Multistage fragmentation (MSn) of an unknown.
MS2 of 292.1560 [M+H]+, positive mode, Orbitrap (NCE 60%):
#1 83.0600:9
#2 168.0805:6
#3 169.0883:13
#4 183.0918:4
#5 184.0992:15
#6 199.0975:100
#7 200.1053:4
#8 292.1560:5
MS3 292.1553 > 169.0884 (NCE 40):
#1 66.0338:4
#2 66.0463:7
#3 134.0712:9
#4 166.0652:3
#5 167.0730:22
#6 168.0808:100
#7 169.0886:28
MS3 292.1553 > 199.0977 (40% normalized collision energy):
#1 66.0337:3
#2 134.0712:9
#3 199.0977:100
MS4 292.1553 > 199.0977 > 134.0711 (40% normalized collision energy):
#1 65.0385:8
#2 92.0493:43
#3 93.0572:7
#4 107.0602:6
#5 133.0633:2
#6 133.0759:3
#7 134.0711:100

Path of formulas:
C17H18N5+ -(C5H7N4)-> C12H11N+
C17H18N5+ -(C6H7N)-> C11H11N4+
{"formula": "C17H17N5", "smiles": "Cc1cc(N)nc(Nc2ccc(Nc3ccccc3)cc2)n1"}
